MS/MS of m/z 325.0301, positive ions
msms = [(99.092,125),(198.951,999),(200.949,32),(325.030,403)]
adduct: [M+H]+
formula: C12H13BrN4O2
fragments: 198.951 C6H4BrN2O+; 99.092 C5H11N2+
smiles: CC(CC#N)N(C)C(=O)C(=O)Nc1cncc(Br)c1
instrument: Bruker timsTOF Pro 2
collision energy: 20 eV
ccs: 168.2
